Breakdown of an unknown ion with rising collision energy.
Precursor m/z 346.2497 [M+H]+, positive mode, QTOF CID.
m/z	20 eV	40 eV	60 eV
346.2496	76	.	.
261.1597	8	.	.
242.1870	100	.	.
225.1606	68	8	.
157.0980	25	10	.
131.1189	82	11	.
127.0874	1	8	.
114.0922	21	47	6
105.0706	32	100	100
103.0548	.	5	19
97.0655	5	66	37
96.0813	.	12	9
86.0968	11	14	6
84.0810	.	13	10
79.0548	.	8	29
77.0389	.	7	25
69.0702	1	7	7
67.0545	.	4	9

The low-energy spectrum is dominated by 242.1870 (C12H24N3O2+), the high-energy spectrum by 105.0706 (C8H9+).
1. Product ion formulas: 242.1870 C12H24N3O2+; 225.1606 C12H21N2O2+; 157.0980 C7H13N2O2+; 131.1189 C6H15N2O+; 114.0922 C6H12NO+; 105.0706 C8H9+; 103.0548 C8H7+; 97.0655 C6H9O+
2. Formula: C20H31N3O2
3. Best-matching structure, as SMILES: c1ccccc1C(C)NC1(CNC(=O)NC(C)C2CC2)CCOCC1
